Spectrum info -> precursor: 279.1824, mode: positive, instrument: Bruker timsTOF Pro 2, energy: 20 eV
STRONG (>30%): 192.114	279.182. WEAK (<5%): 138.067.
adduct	[M+H]+
neutral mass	278.1743
candidate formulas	C14H22N4O2 (+3.0 ppm), C14H30OS2 (+4.7 ppm), C13H26O6 (+7.9 ppm), C9H20F2N8 (-10.0 ppm); 9 CHNOPSFCl formulas within 10 ppm
formula	C14H22N4O2
fragments	192.114 C10H14N3O+; 138.067 C6H8N3O+
smiles	Cn1ccnc(N2CCCC(NC3CCOC3)C2)c1=O
name	1-methyl-3-{3-[(oxolan-3-yl)amino]piperidin-1-yl}-1,2-dihydropyrazin-2-one
